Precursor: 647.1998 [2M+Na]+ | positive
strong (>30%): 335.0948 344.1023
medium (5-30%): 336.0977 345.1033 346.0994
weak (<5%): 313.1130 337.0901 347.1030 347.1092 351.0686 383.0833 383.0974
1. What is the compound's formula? C13H17FN4O2S
2. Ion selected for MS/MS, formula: C26H34F2N8NaO4S2+
3. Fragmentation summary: 335.0948 C13H17FN4NaO2S+
4. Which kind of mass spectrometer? Bruker timsTOF Pro 2
5. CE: 20 eV
6. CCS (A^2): 254.5
